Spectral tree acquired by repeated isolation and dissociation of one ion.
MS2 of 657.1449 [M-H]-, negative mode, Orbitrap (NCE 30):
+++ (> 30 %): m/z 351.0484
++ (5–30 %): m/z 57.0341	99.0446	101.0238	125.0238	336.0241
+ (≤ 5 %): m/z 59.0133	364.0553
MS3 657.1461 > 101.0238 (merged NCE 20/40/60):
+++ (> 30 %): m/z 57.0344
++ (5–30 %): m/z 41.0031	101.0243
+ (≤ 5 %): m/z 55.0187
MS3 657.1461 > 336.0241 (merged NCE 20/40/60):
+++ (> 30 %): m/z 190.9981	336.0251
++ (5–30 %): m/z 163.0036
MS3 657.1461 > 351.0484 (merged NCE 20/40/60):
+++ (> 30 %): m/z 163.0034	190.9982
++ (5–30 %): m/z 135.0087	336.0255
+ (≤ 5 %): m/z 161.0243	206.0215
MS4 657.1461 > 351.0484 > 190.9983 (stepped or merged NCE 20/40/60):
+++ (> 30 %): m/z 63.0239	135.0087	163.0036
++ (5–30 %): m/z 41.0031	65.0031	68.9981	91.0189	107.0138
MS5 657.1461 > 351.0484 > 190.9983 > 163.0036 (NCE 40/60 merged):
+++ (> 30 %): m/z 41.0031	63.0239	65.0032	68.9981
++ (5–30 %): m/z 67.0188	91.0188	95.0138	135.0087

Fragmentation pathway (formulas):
C31H29O16- -(C27H24O13)-> C4H5O3-
C31H29O16- -(C12H18O9)-> C19H11O7-
FORMULA	C31H30O16
CLASS	Phenylpropanoids and polyketides > Coumarins and derivatives > Coumarin glycosides
NP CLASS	Shikimates and Phenylpropanoids; Coumarins; Simple coumarins
NAME	HY-N8128
SMILES	COc1cc2cc(Oc3ccc4ccc(=O)oc4c3)c(=O)oc2cc1OC1OC(COC(=O)CC(C)(O)CC(=O)O)C(O)C(O)C1O
MAIN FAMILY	Thymelaeaceae
